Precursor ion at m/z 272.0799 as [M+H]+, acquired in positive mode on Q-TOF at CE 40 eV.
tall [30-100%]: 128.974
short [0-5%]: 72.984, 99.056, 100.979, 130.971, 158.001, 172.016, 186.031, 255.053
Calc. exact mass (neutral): 271.0724
Formula: C11H14ClN3O3
Fragment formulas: 128.974 C5H2ClO2+; 72.984 C3H2Cl+
Top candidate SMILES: NC(=O)N1CCCN(C(=O)c2ccc(Cl)o2)CC1
